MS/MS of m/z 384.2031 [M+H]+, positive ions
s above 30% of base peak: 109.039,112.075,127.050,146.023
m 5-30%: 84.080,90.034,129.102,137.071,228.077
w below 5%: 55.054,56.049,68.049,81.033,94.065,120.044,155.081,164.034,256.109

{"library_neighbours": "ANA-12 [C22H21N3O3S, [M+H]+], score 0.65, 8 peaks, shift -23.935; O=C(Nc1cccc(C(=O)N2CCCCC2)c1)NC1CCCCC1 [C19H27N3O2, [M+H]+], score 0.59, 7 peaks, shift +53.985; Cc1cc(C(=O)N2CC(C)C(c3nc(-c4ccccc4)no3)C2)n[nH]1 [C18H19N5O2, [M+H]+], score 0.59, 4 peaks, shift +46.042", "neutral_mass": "383.1957", "formula": "C20H25N5O3", "rdbe": "11", "smiles": "CCn1nc(C)cc1C(=O)Nc1ccccc1C(=O)N1CCC(C(N)=O)CC1", "instrument": "Orbitrap ID-X", "collision_energy": "NCE 60%"}
